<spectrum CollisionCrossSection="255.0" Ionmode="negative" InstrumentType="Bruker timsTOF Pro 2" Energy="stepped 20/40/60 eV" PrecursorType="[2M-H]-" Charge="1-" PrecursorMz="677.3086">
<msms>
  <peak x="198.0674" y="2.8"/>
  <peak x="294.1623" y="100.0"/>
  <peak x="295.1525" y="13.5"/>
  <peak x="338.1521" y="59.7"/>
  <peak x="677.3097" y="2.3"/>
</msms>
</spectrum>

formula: C19H21N3O3
rdbe: 11
groups: carboxylic acid; amide; benzene ring; pyrazole
smiles: O=C(CC1=CCCCC1)NCc1cccc(-n2ccc(C(=O)O)n2)c1
